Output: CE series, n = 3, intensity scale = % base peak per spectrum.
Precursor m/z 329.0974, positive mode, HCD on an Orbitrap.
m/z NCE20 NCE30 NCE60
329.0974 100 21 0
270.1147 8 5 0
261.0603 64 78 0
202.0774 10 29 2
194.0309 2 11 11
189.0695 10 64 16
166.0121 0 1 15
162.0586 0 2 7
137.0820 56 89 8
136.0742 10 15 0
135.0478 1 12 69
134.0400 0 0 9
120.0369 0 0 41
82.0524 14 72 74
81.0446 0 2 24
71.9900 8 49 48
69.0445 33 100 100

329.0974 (C15H14FN6S+) dominates at low energy and 69.0445 (C3H5N2+) at high energy.
Adduct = [M+H]+
Formula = C15H13FN6S
Smiles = Fc1ccc(-c2cn3nc(NCCn4ccnc4)sc3n2)cc1
